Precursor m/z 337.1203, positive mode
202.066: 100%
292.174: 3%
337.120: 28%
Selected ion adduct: [M+H]+
Candidate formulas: C10H21N6O3PS (-1.0 ppm), C17H13FN6O (-1.4 ppm), C15H23F2O2PS (+1.7 ppm); 40 CHNOPSFCl formulas within 5 ppm
Formula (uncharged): C17H13FN6O
Assign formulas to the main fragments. 202.066 C12H9FNO+
Report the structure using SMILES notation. Fc1cc(CNc2ncnc3[nH]ncc23)ccc1Oc1cccnc1
Which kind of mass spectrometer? Orbitrap ID-X
Which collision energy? NCE 20
